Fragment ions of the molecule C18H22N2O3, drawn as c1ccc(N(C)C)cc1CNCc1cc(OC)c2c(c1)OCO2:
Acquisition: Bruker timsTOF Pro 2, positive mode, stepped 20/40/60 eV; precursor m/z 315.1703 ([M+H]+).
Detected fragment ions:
77.0389|8 <C6H5+>
95.0499|7 <C6H7O+>
120.0204|5 <C7H4O2+>
134.0963|2 <C9H12N+>
165.0553|100 <C9H9O3+>
Collision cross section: 182.0
